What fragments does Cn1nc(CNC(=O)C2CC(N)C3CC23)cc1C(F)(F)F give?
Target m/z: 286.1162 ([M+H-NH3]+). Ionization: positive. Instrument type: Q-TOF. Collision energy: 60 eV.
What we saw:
77.039 = 26
79.055 = 19 C6H7+
163.049 = 100 C6H6F3N2+
232.093 = 4
